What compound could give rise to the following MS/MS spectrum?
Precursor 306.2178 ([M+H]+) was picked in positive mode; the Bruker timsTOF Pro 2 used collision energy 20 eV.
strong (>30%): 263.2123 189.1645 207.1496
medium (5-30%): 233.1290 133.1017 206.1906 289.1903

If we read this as [M+H]+, the neutral should be 306.2178 - 1.0073 = 305.2105 Da.
9 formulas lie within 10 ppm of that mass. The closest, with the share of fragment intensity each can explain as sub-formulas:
C17H27N3O2 +0.6 ppm, 98%
C12H28ClN7 +3.4 ppm, 17%
C10H24FN9O +5.7 ppm, 21%
C15H26F3N3 +8.7 ppm, 4%
C13H23N9 +9.4 ppm, 4%
Formula C17H27N3O2 matches the most product ion signal (+0.6 ppm, 6 rings plus double bonds).
Annotated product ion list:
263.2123 C16H27N2O+, loss of isocyanic acid (CHNO)
233.1290 C13H17N2O2+, loss of C4H11N
207.1496 C12H19N2O+, loss of C5H9NO
189.1645 C14H21+, loss of C3H7N3O2
133.1017 C10H13+, loss of C7H15N3O2
Annotation: C(Cc1c(C)cc(C(C)(C)C)cc1C)NC(=O)CNC(N)=O, C17H27N3O2
